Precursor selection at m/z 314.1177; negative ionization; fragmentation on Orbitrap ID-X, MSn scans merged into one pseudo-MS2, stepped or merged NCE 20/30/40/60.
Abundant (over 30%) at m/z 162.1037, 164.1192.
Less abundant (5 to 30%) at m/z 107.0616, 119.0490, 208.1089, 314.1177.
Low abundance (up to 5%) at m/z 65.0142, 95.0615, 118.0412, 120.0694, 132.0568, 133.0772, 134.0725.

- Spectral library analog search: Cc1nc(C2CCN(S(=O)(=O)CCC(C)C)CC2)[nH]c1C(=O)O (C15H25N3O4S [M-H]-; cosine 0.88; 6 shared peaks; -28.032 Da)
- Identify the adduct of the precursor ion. [M-H]-
- Anyone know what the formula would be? C13H21N3O4S
- Determine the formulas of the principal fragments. 208.1089 C10H14N3O2-, 164.1192 C9H14N3-, 162.1037 C9H12N3-
- Resolved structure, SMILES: S(=O)(=O)(CCC)N1CCCC(c2nc(C(=O)O)c(C)[nH]2)C1
